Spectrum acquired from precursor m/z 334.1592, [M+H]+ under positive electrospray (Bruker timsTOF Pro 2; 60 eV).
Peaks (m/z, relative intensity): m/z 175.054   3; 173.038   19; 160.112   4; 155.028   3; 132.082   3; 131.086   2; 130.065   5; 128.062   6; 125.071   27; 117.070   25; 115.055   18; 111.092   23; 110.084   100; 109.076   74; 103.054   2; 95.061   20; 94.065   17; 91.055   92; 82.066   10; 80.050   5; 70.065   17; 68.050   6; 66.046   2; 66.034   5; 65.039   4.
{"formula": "C17H23N3O2S", "smiles": "Cc1nn(C)c(C)c1S(=O)(=O)N1CCCC1Cc1ccccc1", "name": "4-[(2-benzylpyrrolidin-1-yl)sulfonyl]-1,3,5-trimethyl-1H-pyrazole"}
